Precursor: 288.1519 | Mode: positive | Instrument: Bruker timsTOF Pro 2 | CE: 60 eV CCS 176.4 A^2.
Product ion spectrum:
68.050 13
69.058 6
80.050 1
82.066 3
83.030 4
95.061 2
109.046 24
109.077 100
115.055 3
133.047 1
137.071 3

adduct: [M+H]+
formula: C16H18FN3O
groups: amide, benzene ring, pyrazole, aryl fluoride
smiles: Cc1n[nH]c(C)c1CC(=O)N1CC(c2ccccc2F)C1
name: 2-(3,5-dimethyl-1H-pyrazol-4-yl)-1-[3-(2-fluorophenyl)azetidin-1-yl]ethan-1-one
